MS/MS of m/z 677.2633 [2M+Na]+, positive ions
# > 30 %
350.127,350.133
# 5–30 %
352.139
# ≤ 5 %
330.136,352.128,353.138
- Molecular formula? C18H18FN3O2
- Fragment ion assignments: 350.127 C18H18FN3NaO2+
- Unsaturation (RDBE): 11
- MS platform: Bruker timsTOF Pro 2
- Which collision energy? 40 eV
- Collision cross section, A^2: 257.4
